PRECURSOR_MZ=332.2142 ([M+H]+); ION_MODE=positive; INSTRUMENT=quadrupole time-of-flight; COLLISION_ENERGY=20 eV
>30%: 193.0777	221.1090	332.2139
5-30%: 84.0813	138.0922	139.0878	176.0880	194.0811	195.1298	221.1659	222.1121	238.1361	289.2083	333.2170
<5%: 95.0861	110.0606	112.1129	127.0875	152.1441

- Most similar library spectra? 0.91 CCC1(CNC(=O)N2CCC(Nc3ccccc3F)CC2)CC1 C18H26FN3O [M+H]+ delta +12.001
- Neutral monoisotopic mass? 331.2060
- What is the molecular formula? C19H26FN3O
- Key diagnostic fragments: 84.0813 = tetrahydropyridinium (piperidine type)
- Translate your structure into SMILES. O=C(NCC1(C2CC2)CC1)N1CCC(Nc2ccccc2F)CC1
